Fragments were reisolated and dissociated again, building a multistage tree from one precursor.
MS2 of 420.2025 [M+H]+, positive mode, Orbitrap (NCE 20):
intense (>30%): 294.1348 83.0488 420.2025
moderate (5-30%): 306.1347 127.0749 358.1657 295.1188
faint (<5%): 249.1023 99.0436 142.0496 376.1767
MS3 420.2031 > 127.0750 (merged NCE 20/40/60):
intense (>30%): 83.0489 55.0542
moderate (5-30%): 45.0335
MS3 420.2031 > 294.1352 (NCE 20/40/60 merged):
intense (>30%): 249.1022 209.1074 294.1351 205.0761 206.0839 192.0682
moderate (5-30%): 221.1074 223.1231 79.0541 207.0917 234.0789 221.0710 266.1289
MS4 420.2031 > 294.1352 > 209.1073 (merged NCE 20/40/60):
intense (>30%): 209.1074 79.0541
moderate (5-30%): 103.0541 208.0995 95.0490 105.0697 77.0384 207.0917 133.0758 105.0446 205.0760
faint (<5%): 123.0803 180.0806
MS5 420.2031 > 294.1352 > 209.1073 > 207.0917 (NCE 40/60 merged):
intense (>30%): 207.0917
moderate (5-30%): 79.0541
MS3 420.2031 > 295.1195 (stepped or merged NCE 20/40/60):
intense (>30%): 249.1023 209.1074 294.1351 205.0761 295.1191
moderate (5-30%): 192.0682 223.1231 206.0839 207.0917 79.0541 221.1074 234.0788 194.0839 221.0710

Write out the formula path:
C23H26N5O3+ -(C16H15N5O)-> C7H11O2+
C23H26N5O3+ -(C7H10O2)-> C16H16N5O+
C23H26N5O3+ -(C7H11NO)-> C16H15N4O2+
Proposed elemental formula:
C23H25N5O3
Give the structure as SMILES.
CCc1ccc(-n2nnc(C(=O)N3CCC4(CC3)OCCO4)c2-c2cccnc2)cc1
